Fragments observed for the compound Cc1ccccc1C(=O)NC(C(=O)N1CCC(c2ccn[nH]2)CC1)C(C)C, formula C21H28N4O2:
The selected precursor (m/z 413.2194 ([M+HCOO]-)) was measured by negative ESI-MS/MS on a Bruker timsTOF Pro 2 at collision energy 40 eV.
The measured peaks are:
**large [above 30% of base peak]** 150.104 [C8H12N3-]	216.104 [C13H14NO2-]
**medium [5-30%]** 233.133	367.215 [C21H27N4O2-]
**small [below 5%]** 259.148
